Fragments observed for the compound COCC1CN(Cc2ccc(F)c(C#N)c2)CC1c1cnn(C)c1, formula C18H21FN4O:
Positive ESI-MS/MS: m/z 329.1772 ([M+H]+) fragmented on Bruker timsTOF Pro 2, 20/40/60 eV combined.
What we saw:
94.065 2 "C6H8N+"
95.061 6 "C5H7N2+"
107.030 14 "C7H4F+"
121.077 3
134.041 100 "C8H5FN+"
135.092 9 "C8H11N2+"
163.067 9 "C9H8FN2+"
167.119 19 "C9H15N2O+"
297.151 6 "C17H18FN4+"
329.178 59 "C18H22FN4O+"
